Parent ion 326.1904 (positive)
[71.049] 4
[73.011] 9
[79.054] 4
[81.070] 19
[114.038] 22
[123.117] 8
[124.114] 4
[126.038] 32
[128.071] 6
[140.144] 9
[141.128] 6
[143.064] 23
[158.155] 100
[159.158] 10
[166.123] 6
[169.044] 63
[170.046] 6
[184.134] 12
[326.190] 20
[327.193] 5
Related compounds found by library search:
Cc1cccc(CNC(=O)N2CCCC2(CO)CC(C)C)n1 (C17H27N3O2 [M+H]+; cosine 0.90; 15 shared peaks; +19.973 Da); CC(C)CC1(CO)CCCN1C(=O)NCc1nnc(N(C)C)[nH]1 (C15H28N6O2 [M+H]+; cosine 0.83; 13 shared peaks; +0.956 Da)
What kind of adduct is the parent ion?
[M+H]+
Give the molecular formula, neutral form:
C16H27N3O2S
Assign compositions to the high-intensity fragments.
184.134 C10H18NO2+; 169.044 C7H9N2OS+; 158.155 C9H20NO+; 143.064 C6H11N2S+; 140.144 C9H18N+; 126.038 C6H8NS+; 114.038 C5H8NS+; 81.070 C6H9+
For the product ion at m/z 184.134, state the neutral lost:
C6H10N2S
Candidate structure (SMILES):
Cc1cnc(CCNC(=O)N2CCCC2(CO)CC(C)C)s1
Instrument:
Bruker timsTOF Pro 2
CE:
20/40/60 eV combined
CCS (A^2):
178.1
